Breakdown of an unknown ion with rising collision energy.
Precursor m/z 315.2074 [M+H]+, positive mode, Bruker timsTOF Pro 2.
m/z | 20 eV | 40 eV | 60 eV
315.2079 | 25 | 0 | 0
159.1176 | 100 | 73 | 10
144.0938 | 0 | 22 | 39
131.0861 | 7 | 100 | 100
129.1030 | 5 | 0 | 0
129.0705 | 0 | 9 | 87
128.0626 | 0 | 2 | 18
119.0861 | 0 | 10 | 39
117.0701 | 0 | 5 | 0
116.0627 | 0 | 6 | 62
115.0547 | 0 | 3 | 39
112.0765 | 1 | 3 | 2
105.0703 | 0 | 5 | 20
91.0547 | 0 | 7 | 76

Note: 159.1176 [C12H15+] is the top peak at low CE, replaced by 131.0861 [C10H11+] once the energy is high.
- Assigned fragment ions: 159.1176 C12H15+, 144.0938 C11H12+, 131.0861 C10H11+, 129.0705 C10H9+, 128.0626 C10H8+, 119.0861 C9H11+, 116.0627 C9H8+, 115.0547 C9H7+
- What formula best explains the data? C19H26N2O2
- Structure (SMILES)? Cc1cc(C)cc(C2(C(=O)N3CCC(C(N)=O)CC3)CCC2)c1
